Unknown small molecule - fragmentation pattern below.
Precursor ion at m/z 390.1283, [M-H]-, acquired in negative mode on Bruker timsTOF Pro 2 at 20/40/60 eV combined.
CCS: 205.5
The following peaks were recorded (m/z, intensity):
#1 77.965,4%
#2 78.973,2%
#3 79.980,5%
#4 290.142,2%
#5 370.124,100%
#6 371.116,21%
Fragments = 370.124 C19H20N3O3S-; 79.980 H2NO2S-; 77.965 NO2S-
Formula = C19H22FN3O3S
Rdbe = 10
Smiles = Cc1[nH]c(C(=O)N2CC3(CCCC3)c3cccc(F)c32)c(C)c1S(N)(=O)=O
